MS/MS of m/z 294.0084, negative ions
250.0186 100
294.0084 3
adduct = [M-H]-
neutral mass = 295.0167
formula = C14H11Cl2NO2
fragments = 250.0186 C13H10Cl2N-
neutral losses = CO2 (carbon dioxide) to 250.0186
smiles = O=C(O)Cc1ccccc1Nc1c(Cl)cccc1Cl
name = diclofenac
instrument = Orbitrap ID-X
collision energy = NCE 15%
